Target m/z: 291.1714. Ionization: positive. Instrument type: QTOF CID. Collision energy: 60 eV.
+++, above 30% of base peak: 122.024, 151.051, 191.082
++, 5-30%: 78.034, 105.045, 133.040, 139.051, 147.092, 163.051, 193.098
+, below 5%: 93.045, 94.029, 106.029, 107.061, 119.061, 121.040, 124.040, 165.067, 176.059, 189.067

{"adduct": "[M+H]+", "candidate_formulas": "C16H22N2O3 (+3.7 ppm), C16H22F4 (-5.7 ppm), C10H23N6O2P (+7.3 ppm), C11H22F4N2O2 (+8.2 ppm); 16 CHNOPSFCl formulas within 10 ppm", "formula": "C16H22N2O3", "fragments": "191.082 C10H11N2O2+, 151.051 C7H7N2O2+, 122.024 C6H4NO2+", "groups": "ester, methoxy, pyridine, pyrrolidine", "smiles": "COC1CCCC1OC(=O)c1ccc(N2CCCC2)nc1"}
